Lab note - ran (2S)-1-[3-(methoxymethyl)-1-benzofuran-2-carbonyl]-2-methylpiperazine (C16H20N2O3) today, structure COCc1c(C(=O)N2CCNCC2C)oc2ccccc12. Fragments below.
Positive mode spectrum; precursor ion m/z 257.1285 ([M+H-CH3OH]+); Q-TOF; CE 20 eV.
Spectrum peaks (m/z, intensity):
97.0767 209 C5H9N2+ | 98.0849 128 C5H10N2+ | 159.0447 999 C10H7O2+ | 257.1296 678 C15H17N2O2+
